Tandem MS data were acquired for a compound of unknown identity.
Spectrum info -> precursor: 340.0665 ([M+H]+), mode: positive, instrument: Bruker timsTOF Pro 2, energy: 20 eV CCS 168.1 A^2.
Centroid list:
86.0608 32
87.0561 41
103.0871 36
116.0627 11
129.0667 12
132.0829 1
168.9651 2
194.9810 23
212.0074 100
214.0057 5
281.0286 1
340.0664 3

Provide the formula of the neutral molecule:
C14H18BrN3O2
SMILES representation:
CC(=O)NCCNC(=O)NC1CC1c1ccccc1Br
